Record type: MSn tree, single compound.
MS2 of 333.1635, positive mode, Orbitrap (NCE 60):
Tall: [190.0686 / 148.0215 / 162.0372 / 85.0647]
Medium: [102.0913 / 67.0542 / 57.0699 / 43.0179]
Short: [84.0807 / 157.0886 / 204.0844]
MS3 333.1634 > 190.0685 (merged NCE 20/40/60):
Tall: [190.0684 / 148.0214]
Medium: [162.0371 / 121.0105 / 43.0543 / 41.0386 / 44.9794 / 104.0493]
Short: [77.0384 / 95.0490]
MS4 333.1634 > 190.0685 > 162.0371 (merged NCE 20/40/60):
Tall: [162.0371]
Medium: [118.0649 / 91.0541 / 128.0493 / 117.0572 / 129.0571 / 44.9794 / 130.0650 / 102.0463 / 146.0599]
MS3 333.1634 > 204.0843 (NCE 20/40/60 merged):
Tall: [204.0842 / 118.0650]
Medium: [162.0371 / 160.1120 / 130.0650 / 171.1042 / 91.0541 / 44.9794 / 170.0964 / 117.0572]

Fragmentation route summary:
C18H25N2O2S+ -(C7H13NO2)-> C11H12NS+ -(C2H4)-> C9H8NS+
C18H25N2O2S+ -(C6H11NO2)-> C12H14NS+
Question: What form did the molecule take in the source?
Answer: [M+H]+
Question: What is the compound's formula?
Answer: C18H24N2O2S
Question: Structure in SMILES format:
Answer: CCCn1cc(SCC(=O)NCC2CCCO2)c2ccccc21
